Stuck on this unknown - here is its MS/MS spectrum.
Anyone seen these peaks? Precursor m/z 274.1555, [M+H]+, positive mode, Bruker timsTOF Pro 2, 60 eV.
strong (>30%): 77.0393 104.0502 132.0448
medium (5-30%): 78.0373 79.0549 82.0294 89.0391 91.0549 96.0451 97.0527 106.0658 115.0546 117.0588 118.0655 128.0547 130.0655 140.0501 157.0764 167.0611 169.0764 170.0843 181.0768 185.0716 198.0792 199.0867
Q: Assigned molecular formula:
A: C15H19N3O2
Q: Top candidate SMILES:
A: CCNCc1cccc(NC(=O)Cc2cc(C)on2)c1
